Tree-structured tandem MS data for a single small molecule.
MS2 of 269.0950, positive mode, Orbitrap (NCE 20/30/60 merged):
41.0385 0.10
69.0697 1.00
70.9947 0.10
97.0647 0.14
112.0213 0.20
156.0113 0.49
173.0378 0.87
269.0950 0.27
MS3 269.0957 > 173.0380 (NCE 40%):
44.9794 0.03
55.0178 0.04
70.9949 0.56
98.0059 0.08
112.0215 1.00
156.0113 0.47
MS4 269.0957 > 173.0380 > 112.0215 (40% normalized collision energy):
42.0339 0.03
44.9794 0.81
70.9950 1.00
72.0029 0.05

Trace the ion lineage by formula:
C12H17N2O3S+ -(C6H8O)-> C6H9N2O2S+ -(CH3NO2)-> C5H6NS+
Precursor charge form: [M+H]+
What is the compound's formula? C12H16N2O3S
Which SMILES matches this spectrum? O=C(O)Cc1csc(CNC(=O)C2CCCC2)n1
